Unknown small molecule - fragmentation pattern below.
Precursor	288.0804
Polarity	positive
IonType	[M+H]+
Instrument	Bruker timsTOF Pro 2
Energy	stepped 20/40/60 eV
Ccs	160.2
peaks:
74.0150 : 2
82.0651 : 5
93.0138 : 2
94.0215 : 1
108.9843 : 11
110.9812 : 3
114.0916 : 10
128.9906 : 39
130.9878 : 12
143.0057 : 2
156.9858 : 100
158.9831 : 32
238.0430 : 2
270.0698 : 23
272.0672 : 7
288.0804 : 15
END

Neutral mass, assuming [M+H]+: 288.0804 - 1.0073 = 287.0731 Da.
Candidate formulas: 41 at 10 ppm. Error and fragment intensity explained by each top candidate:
C8H12F3N3O5 +0.8 ppm, 72%
C14H13N3O2S +1.0 ppm, 56%
C13H15ClFNO3 +2.3 ppm, 77%
C8H12F3N3O5 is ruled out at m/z 108.9843, a fragment that C13H15ClFNO3 explains as C6H2Cl+.
On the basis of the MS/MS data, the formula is C13H15ClFNO3 (+2.3 ppm; 6 rings and double bonds).
Interpretation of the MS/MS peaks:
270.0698 C13H14ClFNO2+, loss of water (H2O)
156.9858 C7H3ClFO+, loss of C6H13NO2
128.9906 C6H3ClF+, loss of C7H13NO3
114.0916 C6H12NO+, loss of C7H4ClFO2
108.9843 C6H2Cl+, loss of C7H14FNO3
82.0651 C5H8N+, loss of C8H8ClFO3
Fragments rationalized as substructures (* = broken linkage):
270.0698 *CC1CC(OC)CN1C(=O)c1ccc(Cl)cc1F
156.9858 *C(=O)c1ccc(Cl)cc1F
128.9906 *c1ccc(Cl)cc1F
114.0916 *CC1CC(OC)CN1*
Pretty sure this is [(2S,4S)-1-(4-chloro-2-fluorobenzoyl)-4-methoxypyrrolidin-2-yl]methanol, C13H15ClFNO3, SMILES COC1CC(CO)N(C(=O)c2ccc(Cl)cc2F)C1.
